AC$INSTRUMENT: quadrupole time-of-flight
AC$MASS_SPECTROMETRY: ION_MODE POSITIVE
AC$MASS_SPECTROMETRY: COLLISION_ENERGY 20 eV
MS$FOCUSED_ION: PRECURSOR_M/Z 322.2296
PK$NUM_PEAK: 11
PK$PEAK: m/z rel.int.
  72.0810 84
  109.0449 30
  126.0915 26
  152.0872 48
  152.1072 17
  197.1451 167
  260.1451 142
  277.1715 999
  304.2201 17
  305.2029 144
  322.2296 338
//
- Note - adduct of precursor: [M+H]+
- What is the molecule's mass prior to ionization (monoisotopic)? 321.2216
- Identify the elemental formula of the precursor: C18H29FN3O+
- What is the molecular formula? C18H28FN3O
- SMILES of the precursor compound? CN(C)CCN(Cc1ccc(F)cc1)C(=O)C1CCCC(N)C1
